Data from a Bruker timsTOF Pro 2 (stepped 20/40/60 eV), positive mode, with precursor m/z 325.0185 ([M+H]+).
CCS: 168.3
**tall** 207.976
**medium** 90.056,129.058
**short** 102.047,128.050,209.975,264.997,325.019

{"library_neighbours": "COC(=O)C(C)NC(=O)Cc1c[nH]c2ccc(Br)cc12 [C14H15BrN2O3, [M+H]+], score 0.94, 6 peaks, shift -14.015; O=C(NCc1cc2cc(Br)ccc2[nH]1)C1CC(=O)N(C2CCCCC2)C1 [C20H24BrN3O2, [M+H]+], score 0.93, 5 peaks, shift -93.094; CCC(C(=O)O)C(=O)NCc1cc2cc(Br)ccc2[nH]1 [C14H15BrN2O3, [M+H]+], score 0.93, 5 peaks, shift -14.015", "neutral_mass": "324.0110", "formula": "C13H13BrN2O3", "smiles": "COC(=O)CNC(=O)Cc1c[nH]c2cc(Br)ccc12"}
